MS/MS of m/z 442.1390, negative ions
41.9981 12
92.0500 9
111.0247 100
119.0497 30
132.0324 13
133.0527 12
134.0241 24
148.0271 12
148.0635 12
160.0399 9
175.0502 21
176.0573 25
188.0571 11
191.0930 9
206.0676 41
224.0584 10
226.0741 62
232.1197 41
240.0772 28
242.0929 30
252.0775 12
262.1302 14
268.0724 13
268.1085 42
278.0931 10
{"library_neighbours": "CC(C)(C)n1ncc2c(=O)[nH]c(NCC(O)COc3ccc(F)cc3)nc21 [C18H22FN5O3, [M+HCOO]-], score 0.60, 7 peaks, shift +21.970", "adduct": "[M-H]-", "candidate_formulas": "C19H22N7O4P (-1.8 ppm), C15H27F2N5O4S2 (-2.2 ppm), C28H23ClFNO (+2.4 ppm), C25H21N3O5 (-4.2 ppm), C24H27FNO2PS (-4.8 ppm); 114 CHNOPSFCl formulas within 5 ppm", "formula": "C25H21N3O5", "fragments": "268.1085 C15H14N3O2-, 242.0929 C13H12N3O2-, 119.0497 C8H7O-", "diagnostic_ions": "41.9981 = cyanate", "rdbe": "17", "smiles": "CC1Oc2ccc(NC(=O)c3cccc(NC(=O)C4Cc5ccccc5O4)c3)cc2NC1=O", "instrument": "Orbitrap ID-X", "collision_energy": "NCE 60%"}
